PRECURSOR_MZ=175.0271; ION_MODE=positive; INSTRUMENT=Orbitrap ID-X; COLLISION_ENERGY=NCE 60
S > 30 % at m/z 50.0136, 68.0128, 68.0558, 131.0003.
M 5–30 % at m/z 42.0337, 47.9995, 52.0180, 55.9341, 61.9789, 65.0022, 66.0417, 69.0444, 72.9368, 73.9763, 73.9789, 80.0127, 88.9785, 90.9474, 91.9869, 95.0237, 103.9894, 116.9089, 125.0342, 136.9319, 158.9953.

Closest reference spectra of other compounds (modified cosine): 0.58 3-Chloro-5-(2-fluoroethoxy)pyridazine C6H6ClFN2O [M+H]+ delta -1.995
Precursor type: [M+H]+
Candidate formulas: C6H7ClN2O2 (+1.3 ppm), C5H7N2O3P (+2.3 ppm)
So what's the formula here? C6H7ClN2O2
Neutral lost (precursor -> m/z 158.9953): CH4
What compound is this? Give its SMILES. COc1cc(Cl)nnc1OC
Chemical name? 6-CHLORO-3,4-DIMETHOXYPYRIDAZINE
